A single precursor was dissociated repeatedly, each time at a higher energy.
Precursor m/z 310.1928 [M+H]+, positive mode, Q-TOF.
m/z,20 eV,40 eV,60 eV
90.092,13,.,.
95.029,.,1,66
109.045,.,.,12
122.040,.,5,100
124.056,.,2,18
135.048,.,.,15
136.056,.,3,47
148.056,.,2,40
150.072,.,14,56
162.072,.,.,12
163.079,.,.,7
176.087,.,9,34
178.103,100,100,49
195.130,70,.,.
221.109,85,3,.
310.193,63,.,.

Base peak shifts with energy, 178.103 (C11H13FN+) first, then 122.040 (C7H5FN+) at the top of the ramp.
1. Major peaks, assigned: 221.109 C12H14FN2O+; 195.130 C11H16FN2+; 178.103 C11H13FN+; 176.087 C11H11FN+; 162.072 C10H9FN+; 150.072 C9H9FN+; 148.056 C9H7FN+; 136.056 C8H7FN+
2. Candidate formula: C16H24FN3O2
3. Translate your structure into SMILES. C(O)C(CC)NC(=O)NC1CCCN(c2cccc(F)c2)C1
4. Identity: 1-[1-(3-fluorophenyl)piperidin-3-yl]-3-[(2S)-1-hydroxybutan-2-yl]urea
